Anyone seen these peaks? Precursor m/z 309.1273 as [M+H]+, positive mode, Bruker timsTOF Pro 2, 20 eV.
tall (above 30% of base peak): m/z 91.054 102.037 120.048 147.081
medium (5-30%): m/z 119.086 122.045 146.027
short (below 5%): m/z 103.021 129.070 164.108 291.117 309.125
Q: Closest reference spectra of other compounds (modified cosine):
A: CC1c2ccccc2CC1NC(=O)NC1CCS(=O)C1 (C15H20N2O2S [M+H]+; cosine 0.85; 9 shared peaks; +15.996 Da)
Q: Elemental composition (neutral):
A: C15H20N2O3S
Q: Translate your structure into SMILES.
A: C=CCOc1ccccc1CNC(=O)NC1CCS(=O)C1
